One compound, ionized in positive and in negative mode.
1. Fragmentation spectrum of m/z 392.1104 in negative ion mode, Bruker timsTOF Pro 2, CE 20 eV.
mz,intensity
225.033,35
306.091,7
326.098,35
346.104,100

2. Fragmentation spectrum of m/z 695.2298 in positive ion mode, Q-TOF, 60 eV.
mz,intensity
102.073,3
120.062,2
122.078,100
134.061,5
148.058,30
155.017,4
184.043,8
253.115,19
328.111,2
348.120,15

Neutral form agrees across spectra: 347.1122 from 392.1104 as [M+HCOO]-, 347.1113 from 695.2298 as [2M+H]+.
1. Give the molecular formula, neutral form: C14H19F2N3O3S
2. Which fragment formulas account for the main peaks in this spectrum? from the [M+HCOO]- precursor, 346.104 C14H18F2N3O3S-, 326.098 C14H17FN3O3S-, 306.091 C14H16N3O3S-
3. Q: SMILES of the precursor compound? FC(F)C1CCCN1C(=O)NCc1cccc(S(=O)(=O)NC)c1
